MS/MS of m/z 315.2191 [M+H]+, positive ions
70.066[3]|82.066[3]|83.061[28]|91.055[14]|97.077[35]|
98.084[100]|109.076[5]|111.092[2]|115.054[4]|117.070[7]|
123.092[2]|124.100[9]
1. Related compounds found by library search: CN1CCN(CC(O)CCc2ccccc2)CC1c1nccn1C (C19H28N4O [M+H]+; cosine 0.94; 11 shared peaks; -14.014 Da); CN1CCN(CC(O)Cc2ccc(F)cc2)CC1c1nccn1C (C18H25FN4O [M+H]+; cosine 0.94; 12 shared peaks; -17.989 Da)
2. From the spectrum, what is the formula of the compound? C18H26N4O
3. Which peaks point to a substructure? 91.055 = benzyl/tropylium
4. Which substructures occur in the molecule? alcohol, tertiary amine, benzene ring, piperazine, imidazole
5. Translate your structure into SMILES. CN1CCN(CC(O)Cc2ccccc2)CC1c1nccn1C
6. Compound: (2R)-1-[4-methyl-3-(1-methyl-1H-imidazol-2-yl)piperazin-1-yl]-3-phenylpropan-2-ol
7. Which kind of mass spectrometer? Bruker timsTOF Pro 2
8. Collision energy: 60 eV
9. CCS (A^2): 176.5
